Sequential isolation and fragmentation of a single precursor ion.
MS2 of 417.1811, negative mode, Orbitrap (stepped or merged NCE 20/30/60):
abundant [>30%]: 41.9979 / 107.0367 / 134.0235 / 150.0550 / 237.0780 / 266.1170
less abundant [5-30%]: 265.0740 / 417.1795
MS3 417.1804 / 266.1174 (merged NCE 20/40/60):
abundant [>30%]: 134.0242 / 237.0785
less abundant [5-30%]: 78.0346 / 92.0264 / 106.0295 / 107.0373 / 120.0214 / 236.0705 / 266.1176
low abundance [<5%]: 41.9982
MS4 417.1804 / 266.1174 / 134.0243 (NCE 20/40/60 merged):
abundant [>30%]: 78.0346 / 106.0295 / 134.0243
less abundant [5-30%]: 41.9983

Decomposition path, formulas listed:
C25H25N2O4-, minus C8H9NO2 gives C17H16NO2-, minus C10H12 gives C7H4NO2-
How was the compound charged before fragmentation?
[M-H]-
From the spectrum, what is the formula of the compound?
C25H26N2O4
Any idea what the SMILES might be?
CCOc1ccc(NC(=O)C(Cc2ccccc2)NC(=O)c2ccc(OC)cc2)cc1
